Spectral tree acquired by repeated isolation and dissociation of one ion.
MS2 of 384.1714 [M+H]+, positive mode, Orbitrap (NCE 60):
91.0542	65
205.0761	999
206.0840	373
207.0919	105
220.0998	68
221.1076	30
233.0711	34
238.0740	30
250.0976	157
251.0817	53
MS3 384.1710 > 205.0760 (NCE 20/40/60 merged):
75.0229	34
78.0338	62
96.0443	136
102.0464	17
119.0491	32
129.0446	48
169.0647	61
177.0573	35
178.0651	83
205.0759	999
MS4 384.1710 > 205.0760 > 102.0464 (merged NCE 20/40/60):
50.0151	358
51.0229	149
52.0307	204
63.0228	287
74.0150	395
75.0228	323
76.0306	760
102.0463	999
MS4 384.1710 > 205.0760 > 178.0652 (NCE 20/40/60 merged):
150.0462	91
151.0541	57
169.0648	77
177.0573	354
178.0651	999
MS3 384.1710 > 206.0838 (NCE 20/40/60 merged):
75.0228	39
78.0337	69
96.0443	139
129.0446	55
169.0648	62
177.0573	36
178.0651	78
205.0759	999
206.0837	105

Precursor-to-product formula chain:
C24H22N3O2+ -(C10H13NO2)-> C14H9N2+ -(C6H3N2)-> C8H6+
C24H22N3O2+ -(C10H13NO2)-> C14H9N2+ -(CHN)-> C13H8N+
C24H22N3O2+ -(C10H12NO2)-> C14H10N2+
Formula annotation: C24H21N3O2. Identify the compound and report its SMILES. O=C(NC(CO)Cc1ccccc1)c1cc(-c2ccccn2)nc2ccccc12.
